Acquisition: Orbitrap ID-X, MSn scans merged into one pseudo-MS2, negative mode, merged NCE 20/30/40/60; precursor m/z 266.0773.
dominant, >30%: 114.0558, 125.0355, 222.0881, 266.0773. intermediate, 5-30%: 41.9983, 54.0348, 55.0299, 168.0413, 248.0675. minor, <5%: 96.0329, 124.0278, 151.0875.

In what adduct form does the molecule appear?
[M-H]-
Suggest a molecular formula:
C11H13N3O5
Structure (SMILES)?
Cn1c(=O)[nH]cc(C(=O)N2CCCC2C(=O)O)c1=O
